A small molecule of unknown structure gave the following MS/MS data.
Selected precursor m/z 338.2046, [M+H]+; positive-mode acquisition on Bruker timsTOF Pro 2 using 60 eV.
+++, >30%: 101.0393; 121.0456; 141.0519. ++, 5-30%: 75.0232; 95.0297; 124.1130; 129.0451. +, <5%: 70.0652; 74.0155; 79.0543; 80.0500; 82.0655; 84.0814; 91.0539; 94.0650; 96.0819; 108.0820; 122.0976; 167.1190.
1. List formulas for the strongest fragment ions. 167.1190 C9H15N2O+; 141.0519 C8H7F2+; 124.1130 C8H14N+; 96.0819 C6H10N+; 75.0232 C6H3+
2. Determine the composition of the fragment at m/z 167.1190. C9H15N2O+
3. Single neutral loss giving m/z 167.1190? C9H11F2N
4. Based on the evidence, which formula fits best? C18H25F2N3O
5. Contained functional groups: tertiary amine, urea, benzene ring, piperidine, aryl fluoride
6. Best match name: 3-(1-cyclopropylpiperidin-4-yl)-1-[1-(2,5-difluorophenyl)ethyl]-1-methylurea
7. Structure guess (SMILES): CC(c1cc(F)ccc1F)N(C)C(=O)NC1CCN(C2CC2)CC1
